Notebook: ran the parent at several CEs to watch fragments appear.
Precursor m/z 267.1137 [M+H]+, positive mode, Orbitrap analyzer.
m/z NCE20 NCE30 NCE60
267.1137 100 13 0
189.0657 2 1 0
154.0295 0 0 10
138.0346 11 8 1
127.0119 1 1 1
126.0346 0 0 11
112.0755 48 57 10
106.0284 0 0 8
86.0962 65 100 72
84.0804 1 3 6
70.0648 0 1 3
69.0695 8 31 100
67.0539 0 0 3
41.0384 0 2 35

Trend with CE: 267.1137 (C13H16FN2O3+) dominant early, 69.0695 (C5H9+) dominant late.
Fragments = 138.0346 C7H5FNO+; 126.0346 C6H5FNO+; 112.0755 C6H10NO+; 86.0962 C5H12N+; 69.0695 C5H9+; 41.0384 C3H5+
Formula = C13H15FN2O3
Smiles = O=C(O)c1ccc(NC(=O)N2CCCCC2)c(F)c1
